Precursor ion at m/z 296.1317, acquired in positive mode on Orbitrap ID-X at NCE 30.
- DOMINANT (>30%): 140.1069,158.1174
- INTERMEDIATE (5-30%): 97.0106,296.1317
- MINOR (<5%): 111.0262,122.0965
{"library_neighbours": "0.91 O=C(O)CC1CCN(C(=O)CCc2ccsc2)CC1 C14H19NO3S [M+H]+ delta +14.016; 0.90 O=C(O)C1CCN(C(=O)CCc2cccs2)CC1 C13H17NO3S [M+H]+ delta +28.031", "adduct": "[M+H]+", "formula": "C15H21NO3S", "precursor_ion": "C15H22NO3S+", "fragments": "158.1174 C8H16NO2+; 140.1069 C8H14NO+; 97.0106 C5H5S+", "smiles": "O=C(O)CCC1CCN(C(=O)CCc2cccs2)CC1"}
